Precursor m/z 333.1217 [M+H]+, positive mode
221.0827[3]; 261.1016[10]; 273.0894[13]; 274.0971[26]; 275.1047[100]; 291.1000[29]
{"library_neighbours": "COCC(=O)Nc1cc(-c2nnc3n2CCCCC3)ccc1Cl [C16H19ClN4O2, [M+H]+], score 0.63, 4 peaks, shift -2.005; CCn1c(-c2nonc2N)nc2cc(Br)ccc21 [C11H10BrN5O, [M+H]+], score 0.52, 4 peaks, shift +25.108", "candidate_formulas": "C20H19ClF2 (+0.3 ppm), C16H12N8O (+3.1 ppm), C16H20N4S2 (+4.5 ppm); 40 CHNOPSFCl formulas within 5 ppm", "formula": "C16H12N8O", "precursor_ion": "C16H13N8O+", "groups": "benzene ring; pyridine; imidazole", "smiles": "Cc1nc2ccc(-n3c(-c4nonc4N)nc4cnccc43)cc2[nH]1", "instrument": "Orbitrap ID-X", "collision_energy": "NCE 45%"}
